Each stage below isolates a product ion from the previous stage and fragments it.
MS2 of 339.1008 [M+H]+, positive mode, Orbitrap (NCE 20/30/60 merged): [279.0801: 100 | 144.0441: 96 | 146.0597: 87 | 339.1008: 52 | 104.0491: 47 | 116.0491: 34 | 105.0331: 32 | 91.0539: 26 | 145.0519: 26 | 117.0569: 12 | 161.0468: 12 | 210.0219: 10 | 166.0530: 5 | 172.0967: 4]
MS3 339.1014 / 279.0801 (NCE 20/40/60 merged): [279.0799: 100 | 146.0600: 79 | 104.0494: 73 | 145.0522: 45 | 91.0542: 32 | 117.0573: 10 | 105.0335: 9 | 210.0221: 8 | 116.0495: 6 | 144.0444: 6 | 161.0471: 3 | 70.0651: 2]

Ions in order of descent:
C15H19N2O5S+, minus C2H4O2 gives C13H15N2O3S+
1. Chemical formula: C15H18N2O5S
2. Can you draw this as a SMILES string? COC(=O)C(NS(=O)(=O)c1cnc(-c2ccccc2)o1)C(C)C
3. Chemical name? methyl (2S)-3-methyl-2-(2-phenyl-1,3-oxazole-5-sulfonamido)butanoate
